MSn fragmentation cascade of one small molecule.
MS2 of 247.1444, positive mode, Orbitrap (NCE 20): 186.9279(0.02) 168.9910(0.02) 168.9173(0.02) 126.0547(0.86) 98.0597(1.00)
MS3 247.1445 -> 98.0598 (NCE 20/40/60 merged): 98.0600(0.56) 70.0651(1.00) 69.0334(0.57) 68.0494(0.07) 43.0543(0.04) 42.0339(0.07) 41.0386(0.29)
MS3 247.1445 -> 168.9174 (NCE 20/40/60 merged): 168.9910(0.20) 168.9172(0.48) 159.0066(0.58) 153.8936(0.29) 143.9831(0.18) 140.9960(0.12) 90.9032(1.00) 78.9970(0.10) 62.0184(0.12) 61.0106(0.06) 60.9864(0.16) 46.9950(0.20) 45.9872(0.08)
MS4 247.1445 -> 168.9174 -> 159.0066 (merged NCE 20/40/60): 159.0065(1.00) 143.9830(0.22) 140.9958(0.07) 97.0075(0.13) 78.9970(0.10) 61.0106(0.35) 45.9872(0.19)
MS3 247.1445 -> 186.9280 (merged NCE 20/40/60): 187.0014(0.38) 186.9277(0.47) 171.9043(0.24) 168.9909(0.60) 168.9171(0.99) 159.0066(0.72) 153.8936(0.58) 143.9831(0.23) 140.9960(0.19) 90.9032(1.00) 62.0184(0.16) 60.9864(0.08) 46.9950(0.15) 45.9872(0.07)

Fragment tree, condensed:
C14H19N2O2+ -(C9H11NO)-> C5H8NO+
Precursor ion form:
[M+H]+
Top-ranked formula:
C14H18N2O2
Name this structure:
Nefiracetam
Suggested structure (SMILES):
Cc1cccc(C)c1NC(=O)CN1CCCC1=O
